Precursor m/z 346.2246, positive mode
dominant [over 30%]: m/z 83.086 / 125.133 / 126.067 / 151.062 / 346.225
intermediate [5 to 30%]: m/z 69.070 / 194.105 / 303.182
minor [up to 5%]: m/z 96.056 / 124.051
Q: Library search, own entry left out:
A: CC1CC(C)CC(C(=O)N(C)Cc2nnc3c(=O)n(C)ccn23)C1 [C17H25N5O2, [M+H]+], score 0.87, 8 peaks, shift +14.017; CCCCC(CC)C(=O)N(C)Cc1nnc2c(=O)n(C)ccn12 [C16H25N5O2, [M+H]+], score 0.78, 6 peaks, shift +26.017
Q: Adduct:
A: [M+H]+
Q: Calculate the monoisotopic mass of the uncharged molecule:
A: 345.2165
Q: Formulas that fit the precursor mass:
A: C15H28FN5O3 (-0.9 ppm), C10H29ClFN9O (+1.6 ppm), C18H27N5O2 (+2.5 ppm), C16H26F3N5 (+9.5 ppm); 18 CHNOPSFCl formulas within 10 ppm
Q: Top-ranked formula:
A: C18H27N5O2
Q: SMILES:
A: CC(C)C1CCC(C(=O)N(C)Cc2nnc3c(=O)n(C)ccn23)CC1
Q: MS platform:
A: Bruker timsTOF Pro 2
Q: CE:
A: 40 eV
Q: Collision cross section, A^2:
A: 192.8
